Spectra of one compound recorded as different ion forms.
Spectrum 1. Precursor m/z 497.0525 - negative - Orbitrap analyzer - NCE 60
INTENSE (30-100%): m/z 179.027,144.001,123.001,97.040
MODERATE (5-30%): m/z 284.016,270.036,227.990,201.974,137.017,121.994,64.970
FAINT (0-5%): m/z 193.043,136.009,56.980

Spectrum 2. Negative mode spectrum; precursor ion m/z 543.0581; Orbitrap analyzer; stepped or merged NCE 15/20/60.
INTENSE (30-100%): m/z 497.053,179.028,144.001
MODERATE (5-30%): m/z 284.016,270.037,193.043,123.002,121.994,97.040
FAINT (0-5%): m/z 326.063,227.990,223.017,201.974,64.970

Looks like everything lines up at 498.0598 from 497.0525 as [M-H]-; 498.0599 from 543.0581 as [M+HCOO]- neutral.
Q: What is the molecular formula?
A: C20H20ClFN4O4S2
Q: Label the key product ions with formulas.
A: from the [M-H]- precursor, 193.043 C11H10ClO-, 179.027 C10H8ClO-, 97.040 C4H5N2O-, 64.970 HO2S-
Q: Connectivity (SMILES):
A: CCc1nc(-c2csc(S(=O)(=O)N3CCCC(C(=O)Nc4ccc(F)c(Cl)c4)C3)c2)no1
